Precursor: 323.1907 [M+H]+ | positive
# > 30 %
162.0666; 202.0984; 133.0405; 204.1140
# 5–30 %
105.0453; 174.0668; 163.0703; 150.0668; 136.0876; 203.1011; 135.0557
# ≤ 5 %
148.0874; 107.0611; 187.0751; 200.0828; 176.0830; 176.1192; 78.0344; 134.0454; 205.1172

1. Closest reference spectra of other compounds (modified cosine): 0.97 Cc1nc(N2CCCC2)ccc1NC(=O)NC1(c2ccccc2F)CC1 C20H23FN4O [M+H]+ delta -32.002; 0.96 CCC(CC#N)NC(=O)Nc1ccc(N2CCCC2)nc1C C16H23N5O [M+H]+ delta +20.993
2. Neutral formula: C16H26N4OS
3. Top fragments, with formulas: 204.1140 C11H14N3O+; 202.0984 C11H12N3O+; 174.0668 C9H8N3O+; 162.0666 C8H8N3O+; 150.0668 C7H8N3O+; 136.0876 C7H10N3+; 133.0405 C7H5N2O+; 105.0453 C6H5N2+
4. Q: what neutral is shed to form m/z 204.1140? C5H13NS
5. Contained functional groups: urea, thioether, pyridine, pyrrolidine
6. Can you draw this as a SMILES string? CCC(CSC)NC(=O)Nc1ccc(N2CCCC2)nc1C
7. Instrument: Bruker timsTOF Pro 2
8. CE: 60 eV
9. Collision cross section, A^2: 184.9
